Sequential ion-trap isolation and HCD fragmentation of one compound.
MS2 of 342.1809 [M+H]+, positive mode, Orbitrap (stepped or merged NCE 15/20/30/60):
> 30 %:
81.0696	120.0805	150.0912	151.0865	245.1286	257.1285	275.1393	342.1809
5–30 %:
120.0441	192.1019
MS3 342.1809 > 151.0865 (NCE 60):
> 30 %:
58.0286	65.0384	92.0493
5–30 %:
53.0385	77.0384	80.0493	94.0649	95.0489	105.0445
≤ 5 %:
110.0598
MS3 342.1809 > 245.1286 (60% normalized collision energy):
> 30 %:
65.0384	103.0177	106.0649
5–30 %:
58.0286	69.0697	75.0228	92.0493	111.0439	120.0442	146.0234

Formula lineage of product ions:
C19H24N3O3+ -(C11H13NO2)-> C8H11N2O+
C19H24N3O3+ -(C5H7NO)-> C14H17N2O2+
Q: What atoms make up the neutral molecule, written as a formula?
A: C19H23N3O3
Q: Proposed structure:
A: CNC(=O)c1cccc(NC(=O)CC2(n3cccc3)CCOCC2)c1
